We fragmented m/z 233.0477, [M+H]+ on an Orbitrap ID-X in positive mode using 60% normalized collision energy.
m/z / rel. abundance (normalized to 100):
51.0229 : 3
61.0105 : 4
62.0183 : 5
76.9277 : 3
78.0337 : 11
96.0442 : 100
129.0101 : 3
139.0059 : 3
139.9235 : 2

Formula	C12H9ClN2O
Groups	amide; benzene ring; pyridine; aryl chloride
Smiles	O=C(Nc1cccc(Cl)c1)c1ccccn1
